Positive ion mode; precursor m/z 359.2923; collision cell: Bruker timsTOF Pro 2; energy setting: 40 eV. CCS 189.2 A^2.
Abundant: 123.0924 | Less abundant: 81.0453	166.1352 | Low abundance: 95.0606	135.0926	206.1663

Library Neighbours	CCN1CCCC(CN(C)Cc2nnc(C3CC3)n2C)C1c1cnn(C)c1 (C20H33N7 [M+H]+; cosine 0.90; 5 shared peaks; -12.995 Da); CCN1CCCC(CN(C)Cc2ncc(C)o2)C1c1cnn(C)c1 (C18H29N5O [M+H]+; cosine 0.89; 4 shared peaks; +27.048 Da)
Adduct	[M+H]+
Neutral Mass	358.2845
Formula	C20H34N6
Precursor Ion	C20H35N6+
Smiles	CCN1CCCC(CN(C)Cc2nccn2C(C)C)C1c1cnn(C)c1
